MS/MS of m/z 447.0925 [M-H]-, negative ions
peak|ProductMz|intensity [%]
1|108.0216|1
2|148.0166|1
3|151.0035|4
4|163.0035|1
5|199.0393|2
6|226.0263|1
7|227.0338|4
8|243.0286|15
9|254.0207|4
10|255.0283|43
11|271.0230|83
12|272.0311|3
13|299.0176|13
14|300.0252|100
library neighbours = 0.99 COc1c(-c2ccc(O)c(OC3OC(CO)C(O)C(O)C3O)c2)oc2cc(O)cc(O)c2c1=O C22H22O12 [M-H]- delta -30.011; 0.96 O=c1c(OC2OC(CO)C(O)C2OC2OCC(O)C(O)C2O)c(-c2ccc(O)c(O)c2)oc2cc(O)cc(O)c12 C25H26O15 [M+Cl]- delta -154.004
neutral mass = 448.1006
formula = C21H20O11
class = Flavonoid glycosides
np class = Shikimates and Phenylpropanoids / Flavonoids
groups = phenol; alcohol; methoxy; glycoside; benzene ring
name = Quercetin 3-methyl ether 3'-xyloside
smiles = COc1c(-c2ccc(O)c(OC3OCC(O)C(O)C3O)c2)oc2cc(O)cc(O)c2c1=O
reported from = Nymphaea alba, Dacrycarpus dacrydioides
instrument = Orbitrap ID-X
collision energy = NCE 60
